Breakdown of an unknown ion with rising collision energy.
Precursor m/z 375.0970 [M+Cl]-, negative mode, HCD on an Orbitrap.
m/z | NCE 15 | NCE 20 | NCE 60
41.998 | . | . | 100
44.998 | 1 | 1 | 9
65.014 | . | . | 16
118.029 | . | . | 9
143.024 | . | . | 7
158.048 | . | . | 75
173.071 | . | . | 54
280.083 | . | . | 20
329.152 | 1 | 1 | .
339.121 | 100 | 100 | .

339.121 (C16H15N6O3-) dominates at low energy and 41.998 (CNO-) at high energy.
Fragment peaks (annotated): 339.121 C16H15N6O3-, 280.083 C14H10N5O2-, 173.071 C10H9N2O-, 158.048 C7H4N5-, 65.014 C3HN2-, 41.998 CNO-. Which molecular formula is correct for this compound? C16H16N6O3. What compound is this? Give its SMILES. COc1cccc(-c2cc(C(=O)Nc3cnn(CC(N)=O)c3)[nH]n2)c1. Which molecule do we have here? N-[1-(carbamoylmethyl)-1H-pyrazol-4-yl]-3-(3-methoxyphenyl)-1H-pyrazole-5-carboxamide.
